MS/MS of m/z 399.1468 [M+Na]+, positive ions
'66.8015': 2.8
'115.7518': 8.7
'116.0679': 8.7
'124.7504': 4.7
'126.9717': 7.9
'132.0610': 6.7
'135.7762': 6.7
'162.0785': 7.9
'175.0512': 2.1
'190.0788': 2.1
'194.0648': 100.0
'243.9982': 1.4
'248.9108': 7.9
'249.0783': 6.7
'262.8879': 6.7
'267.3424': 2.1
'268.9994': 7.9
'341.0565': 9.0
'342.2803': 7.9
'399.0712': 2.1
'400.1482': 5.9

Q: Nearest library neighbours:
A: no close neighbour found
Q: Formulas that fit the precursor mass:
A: C12H30Cl2N6OS (-0.8 ppm), C18H24N4O3S (+1.8 ppm), C16H23F3N4OS (+8.3 ppm), C23H24N2OS (-8.9 ppm), C10H25FN6O6S (+9.4 ppm); 98 CHNOPSFCl formulas within 10 ppm
Q: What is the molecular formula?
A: C18H24N4O3S
Q: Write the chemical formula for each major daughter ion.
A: 194.0648 C10H12NOS+
Q: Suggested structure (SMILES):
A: COC1CC(c2nnc(C)o2)N(C(=O)c2sc(C3CCCC3)nc2C)C1
Q: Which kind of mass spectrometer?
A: Bruker timsTOF Pro 2
Q: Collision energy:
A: 40 eV
Q: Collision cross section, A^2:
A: 204.4
